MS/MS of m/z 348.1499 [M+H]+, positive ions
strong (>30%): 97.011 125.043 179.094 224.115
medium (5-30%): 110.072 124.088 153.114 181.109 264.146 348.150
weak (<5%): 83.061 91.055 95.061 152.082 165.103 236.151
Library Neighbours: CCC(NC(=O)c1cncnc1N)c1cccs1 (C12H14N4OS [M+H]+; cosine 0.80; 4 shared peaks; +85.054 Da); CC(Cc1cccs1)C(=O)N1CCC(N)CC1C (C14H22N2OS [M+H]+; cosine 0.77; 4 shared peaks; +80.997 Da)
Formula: C16H21N5O2S
Fragments: 224.115 C9H14N5O2+; 181.109 C8H13N4O+; 179.094 C8H11N4O+; 125.043 C7H9S+; 97.011 C5H5S+
Groups: lactam; urea; piperazine; thiophene; pyrazole
Name: 4-(1-methyl-1H-pyrazol-4-yl)-3-oxo-N-[1-(thiophen-2-yl)propyl]piperazine-1-carboxamide
Smiles: CCC(NC(=O)N1CCN(c2cnn(C)c2)C(=O)C1)c1cccs1
Instrument: Bruker timsTOF Pro 2
Collision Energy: 20/40/60 eV combined
Ccs: 186.0
